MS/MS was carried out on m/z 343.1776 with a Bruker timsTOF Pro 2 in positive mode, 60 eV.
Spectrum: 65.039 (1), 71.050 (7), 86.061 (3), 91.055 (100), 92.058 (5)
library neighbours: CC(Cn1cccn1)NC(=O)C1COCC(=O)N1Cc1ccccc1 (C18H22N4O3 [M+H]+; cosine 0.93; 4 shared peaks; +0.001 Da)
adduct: [M+H]+
neutral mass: 342.1692
candidate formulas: C17H27ClN2O3 (-2.0 ppm), C18H22N4O3 (+3.3 ppm), C13H23ClN8O (+5.8 ppm), C15H24ClFN6 (-9.3 ppm); 47 CHNOPSFCl formulas within 10 ppm
formula: C18H22N4O3
fragments: 91.055 C7H7+, 86.061 C4H8NO+, 71.050 C4H7O+
smiles: O=C(C1CCCO1)N1CCOCC1c1ncn(Cc2ccccc2)n1
